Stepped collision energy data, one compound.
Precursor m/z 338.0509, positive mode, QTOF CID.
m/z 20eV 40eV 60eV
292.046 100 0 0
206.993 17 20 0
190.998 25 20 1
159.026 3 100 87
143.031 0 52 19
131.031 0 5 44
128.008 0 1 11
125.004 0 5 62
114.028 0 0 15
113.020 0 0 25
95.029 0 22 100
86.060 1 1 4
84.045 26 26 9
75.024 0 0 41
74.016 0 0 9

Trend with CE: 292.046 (C11H12F2NO4S+) dominant early, 95.029 (C6H4F+) dominant late.
Adduct	[M+H]+
Formula	C12H13F2NO6S
Smiles	COc1cc(F)c(S(=O)(=O)N2CCOC(C(=O)O)C2)cc1F
